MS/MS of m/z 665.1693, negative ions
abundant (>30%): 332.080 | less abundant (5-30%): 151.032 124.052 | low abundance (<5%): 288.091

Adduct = [2M-H]-
Formula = C16H16ClN3O3
Precursor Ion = C32H31Cl2N6O6-
Fragments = 332.080 C16H15ClN3O3-, 151.032 C9H8Cl-, 124.052 C5H6N3O-
Smiles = Cn1cc(C(=O)N2CC(C(=O)O)C(c3ccc(Cl)cc3)C2)cn1
Instrument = Bruker timsTOF Pro 2
Collision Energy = 40 eV
Ccs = 250.1
